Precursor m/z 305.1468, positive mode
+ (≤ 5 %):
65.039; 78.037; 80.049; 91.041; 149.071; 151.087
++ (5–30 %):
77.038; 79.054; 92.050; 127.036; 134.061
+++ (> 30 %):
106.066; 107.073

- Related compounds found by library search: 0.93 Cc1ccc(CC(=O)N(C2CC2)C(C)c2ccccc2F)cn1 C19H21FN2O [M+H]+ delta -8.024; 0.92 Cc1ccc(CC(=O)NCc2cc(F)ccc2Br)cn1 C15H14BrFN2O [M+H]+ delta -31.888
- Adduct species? [M+H]+
- Mass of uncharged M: 304.1387
- Possible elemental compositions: C17H18F2N2O (+2.6 ppm), C7H19F3N8S (-3.4 ppm), C14H25ClN2OS (+6.3 ppm), C16H20N2O4 (-9.2 ppm); 29 CHNOPSFCl formulas within 10 ppm
- Neutral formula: C17H18F2N2O
- Top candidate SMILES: CCC(NC(=O)Cc1ccc(C)nc1)c1cc(F)ccc1F
- Instrument: Bruker timsTOF Pro 2
- Collision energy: 60 eV
- Collision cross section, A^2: 177.7
